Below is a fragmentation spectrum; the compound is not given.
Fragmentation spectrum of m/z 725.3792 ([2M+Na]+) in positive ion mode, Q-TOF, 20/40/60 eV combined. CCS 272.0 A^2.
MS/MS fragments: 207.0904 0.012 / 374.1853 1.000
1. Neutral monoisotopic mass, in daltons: 351.1947
2. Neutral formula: C21H25N3O2
3. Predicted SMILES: O=C(CCNC(=O)C1CCCC1)NC(c1ccccc1)c1ccccn1
